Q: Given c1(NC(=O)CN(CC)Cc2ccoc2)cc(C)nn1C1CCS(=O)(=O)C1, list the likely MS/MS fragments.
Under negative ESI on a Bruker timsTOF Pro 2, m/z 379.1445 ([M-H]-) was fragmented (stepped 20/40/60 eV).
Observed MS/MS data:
261.135; 100 | 96.056; 18 | 179.095; 12 | 122.035; 9
Collision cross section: 202.9
